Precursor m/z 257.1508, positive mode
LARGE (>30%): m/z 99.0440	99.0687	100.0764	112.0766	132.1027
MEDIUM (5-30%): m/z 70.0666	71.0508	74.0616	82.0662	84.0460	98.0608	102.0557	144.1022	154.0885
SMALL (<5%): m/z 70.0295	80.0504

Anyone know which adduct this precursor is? [M+H]+
Possible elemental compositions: C15H19F3 (-1.4 ppm), C12H20N2O4 (+4.7 ppm), C10H22F2N2OS (+5.6 ppm), C12H21ClN4 (-7.6 ppm), C7H21ClN6O2 (+8.1 ppm); 10 CHNOPSFCl formulas within 10 ppm
Formula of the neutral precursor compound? C12H20N2O4
Putative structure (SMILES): COCC1CN(C(=O)C2CN(C(C)=O)C2)CCO1
What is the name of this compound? 1-{3-[2-(methoxymethyl)morpholine-4-carbonyl]azetidin-1-yl}ethan-1-one
Which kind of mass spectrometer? Bruker timsTOF Pro 2
Collision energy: 40 eV
